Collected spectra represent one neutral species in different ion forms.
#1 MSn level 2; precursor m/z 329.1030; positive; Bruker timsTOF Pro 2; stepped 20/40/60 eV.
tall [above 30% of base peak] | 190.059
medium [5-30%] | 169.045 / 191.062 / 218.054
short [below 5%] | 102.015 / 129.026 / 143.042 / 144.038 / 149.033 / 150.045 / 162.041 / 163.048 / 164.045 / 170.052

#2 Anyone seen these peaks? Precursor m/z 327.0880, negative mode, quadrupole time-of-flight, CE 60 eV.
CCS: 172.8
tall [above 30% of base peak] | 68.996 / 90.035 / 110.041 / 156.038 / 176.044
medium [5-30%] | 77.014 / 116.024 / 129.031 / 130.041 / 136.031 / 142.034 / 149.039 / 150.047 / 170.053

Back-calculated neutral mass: 328.0957 from 329.1030 as [M+H]+, 328.0953 from 327.0880 as [M-H]-.
{"formula": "C14H12F4N4O", "fragments": "from the [M+H]+ precursor, 218.054 C8H7F3N3O+, 170.052 C7H6F2N3+, 129.026 C5H3F2N2+", "smiles": "CN(CC(=O)Nc1cccc(F)c1)c1nccc(C(F)(F)F)n1", "name": "N-(3-fluorophenyl)-2-{methyl[4-(trifluoromethyl)pyrimidin-2-yl]amino}acetamide"}
